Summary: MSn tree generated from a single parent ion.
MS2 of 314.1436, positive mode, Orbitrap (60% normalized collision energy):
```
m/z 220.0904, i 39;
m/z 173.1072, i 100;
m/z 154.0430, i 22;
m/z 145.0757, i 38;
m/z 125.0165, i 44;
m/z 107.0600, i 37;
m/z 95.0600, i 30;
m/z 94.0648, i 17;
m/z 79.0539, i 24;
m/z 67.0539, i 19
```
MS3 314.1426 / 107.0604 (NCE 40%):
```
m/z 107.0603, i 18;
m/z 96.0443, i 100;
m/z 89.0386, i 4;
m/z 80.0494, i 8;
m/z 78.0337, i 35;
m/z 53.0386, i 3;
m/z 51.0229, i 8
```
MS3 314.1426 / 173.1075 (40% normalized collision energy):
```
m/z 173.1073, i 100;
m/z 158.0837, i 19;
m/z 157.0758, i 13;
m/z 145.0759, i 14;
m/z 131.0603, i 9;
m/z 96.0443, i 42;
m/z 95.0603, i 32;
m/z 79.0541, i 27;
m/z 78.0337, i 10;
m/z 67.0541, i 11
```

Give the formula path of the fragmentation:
C16H20N5S+, minus C10H13N3S gives C6H7N2+
C16H20N5S+, minus C5H7N3S gives C11H13N2+
{"adduct": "[M+H]+", "formula": "C16H19N5S", "smiles": "c1ccc(N2CC3CCN(c4nnc(C5CC5)s4)C3C2)nc1"}
